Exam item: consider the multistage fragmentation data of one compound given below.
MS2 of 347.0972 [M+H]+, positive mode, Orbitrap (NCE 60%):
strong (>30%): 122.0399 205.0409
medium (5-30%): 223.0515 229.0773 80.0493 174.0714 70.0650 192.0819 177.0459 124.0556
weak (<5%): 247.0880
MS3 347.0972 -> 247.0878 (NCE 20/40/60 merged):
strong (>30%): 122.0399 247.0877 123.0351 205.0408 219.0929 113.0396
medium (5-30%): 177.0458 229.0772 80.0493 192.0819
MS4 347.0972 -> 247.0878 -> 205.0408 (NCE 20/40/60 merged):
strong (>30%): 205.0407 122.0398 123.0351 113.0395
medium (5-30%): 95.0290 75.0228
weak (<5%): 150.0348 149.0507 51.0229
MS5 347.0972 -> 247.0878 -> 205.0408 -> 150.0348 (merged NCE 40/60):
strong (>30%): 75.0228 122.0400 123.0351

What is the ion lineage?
C16H16FN4O2S+ -(C3H4N2S)-> C13H12FN2O2+ -(C3H6)-> C10H6FN2O2+ -(C2HNO)-> C8H5FNO+
- Top-ranked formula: C16H15FN4O2S
- Write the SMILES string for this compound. CCCOc1cn(-c2ccc(F)cc2)nc1C(=O)Nc1nccs1
